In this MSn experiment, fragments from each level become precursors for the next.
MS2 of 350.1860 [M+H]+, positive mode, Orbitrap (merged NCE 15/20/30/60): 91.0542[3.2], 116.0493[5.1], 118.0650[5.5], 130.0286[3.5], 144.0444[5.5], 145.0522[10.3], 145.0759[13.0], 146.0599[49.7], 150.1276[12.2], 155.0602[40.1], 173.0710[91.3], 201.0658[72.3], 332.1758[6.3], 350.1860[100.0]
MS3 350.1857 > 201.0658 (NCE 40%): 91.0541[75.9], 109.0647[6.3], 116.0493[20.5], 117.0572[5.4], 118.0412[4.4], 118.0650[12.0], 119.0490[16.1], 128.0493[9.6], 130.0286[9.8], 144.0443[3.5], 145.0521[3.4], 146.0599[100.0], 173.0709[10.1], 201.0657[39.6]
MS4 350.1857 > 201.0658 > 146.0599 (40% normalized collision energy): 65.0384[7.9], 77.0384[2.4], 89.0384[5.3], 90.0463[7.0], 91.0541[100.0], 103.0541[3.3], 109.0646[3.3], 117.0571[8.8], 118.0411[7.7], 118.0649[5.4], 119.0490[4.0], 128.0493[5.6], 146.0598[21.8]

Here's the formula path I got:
C21H24N3O2+ -(C10H15N)-> C11H9N2O2+ -(C2HNO)-> C9H8NO+
Molecular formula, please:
C21H23N3O2
What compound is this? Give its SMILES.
C(CCC)c1ccc(NC(=O)Cc2nn(C)c(=O)c3ccccc23)cc1
